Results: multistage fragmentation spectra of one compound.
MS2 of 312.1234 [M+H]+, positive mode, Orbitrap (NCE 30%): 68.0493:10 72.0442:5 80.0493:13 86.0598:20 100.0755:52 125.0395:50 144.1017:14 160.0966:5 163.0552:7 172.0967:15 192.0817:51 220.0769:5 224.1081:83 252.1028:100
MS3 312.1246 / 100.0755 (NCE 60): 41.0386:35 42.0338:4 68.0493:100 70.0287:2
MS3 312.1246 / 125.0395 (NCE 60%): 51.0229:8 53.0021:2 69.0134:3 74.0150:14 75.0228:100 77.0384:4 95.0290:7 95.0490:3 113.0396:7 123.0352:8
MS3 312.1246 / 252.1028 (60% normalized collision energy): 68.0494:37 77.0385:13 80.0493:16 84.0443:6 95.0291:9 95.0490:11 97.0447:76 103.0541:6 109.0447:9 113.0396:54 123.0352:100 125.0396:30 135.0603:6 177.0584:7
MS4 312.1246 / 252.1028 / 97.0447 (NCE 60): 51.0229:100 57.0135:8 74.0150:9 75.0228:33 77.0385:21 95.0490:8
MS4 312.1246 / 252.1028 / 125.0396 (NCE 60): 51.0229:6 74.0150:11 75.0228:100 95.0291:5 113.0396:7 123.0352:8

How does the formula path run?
C15H19FNO5+, minus C10H9FO4 gives C5H10NO+
C15H19FNO5+, minus C8H13NO4 gives C7H6FO+
C15H19FNO5+, minus C2H4O2 gives C13H15FNO3+, minus C7H9NO3 gives C6H6F+
C15H19FNO5+, minus C2H4O2 gives C13H15FNO3+, minus C6H9NO2 gives C7H6FO+
FORMULA	C15H18FNO5
SMILES	COC(=O)C1CC(OC)CN1C(=O)COc1ccc(F)cc1
NAME	methyl 1-(2-(4-fluorophenoxy)acetyl)-4-methoxypyrrolidine-2-carboxylate
